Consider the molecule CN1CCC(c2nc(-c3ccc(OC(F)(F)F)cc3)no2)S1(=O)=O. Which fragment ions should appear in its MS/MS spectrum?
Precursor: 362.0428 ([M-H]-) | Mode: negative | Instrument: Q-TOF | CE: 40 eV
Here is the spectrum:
```text
255.041 <100>
84.991 <30> CF3O-
169.038 <21>
255.036 <14>
64.971 <11> HO2S-
186.041 <9>
63.961 <9> O2S-
132.035 <9>
147.025 <5>
```
Collision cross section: 179.6
